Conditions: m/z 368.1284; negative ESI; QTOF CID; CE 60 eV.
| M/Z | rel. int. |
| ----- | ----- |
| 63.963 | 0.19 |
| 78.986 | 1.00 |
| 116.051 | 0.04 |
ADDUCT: [M+HCOO]-
FORMULA: C15H21N3O3S
GROUPS: sulfone; nitrile; urea; benzene ring
SMILES: CC(CCS(C)(=O)=O)NC(=O)NCCc1cccc(C#N)c1
